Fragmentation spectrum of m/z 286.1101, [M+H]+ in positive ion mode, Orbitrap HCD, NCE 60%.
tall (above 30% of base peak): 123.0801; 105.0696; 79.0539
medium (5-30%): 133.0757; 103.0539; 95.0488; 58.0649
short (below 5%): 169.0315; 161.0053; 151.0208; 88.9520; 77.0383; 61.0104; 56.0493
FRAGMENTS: 105.0696 C8H9+, 103.0539 C8H7+, 58.0649 C3H8N+
FORMULA: C13H19NO4S
RDBE: 5
SMILES: CCN(CCC(=O)O)S(=O)(=O)c1ccc(C)c(C)c1
